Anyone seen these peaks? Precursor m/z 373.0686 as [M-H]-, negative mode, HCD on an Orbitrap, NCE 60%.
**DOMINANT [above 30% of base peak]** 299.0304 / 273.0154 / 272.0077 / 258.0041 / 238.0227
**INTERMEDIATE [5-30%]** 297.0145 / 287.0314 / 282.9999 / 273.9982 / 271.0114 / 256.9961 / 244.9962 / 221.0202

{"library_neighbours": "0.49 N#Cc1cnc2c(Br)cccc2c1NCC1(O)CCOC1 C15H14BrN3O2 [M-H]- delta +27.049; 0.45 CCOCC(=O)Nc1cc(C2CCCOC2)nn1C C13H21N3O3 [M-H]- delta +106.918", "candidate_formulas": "C15H14ClF3N4O2 (+0.4 ppm), C13H11ClN10O2 (+1.0 ppm), C13H19ClF3N2O3P (-4.0 ppm), C17H14F4O5 (-5.0 ppm); 85 CHNOPSFCl formulas within 5 ppm", "formula": "C15H14ClF3N4O2", "smiles": "Cc1[nH]c2c(N3CCOC(CO)C3)c(C#N)c(C(F)(F)F)nc2c1Cl"}
